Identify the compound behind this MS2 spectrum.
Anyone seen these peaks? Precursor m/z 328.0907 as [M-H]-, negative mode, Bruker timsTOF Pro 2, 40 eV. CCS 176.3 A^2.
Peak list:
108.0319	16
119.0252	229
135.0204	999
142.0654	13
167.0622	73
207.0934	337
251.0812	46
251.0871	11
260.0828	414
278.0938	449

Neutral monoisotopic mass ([M-H]-): 328.0907 + 1.0073 = 329.0980 Da
Accurate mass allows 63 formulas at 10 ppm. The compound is C17H13F2N3O2 (+1.2 ppm, 12 rings plus double bonds).
MS2 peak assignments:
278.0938 C16H12N3O2-, loss of CF2
260.0828 C16H10N3O-, loss of CH2F2O
135.0204 C6H3N2O2-, loss of C11H9F2N
119.0252 C6H3N2O-, loss of C11H9F2NO
Substructure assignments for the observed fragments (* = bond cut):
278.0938 *Oc1cccnc1NC(=O)c1ccc2nc(C)ccc2c1
260.0828 *c1cccnc1NC(=O)c1ccc2nc(C)ccc2c1
135.0204 *Oc1cccnc1NC(*)=O
119.0252 *C(=O)Nc1ncccc1*
Annotation: N(C(=O)c1ccc2nc(C)ccc2c1)c1ncccc1OC(F)F, C17H13F2N3O2
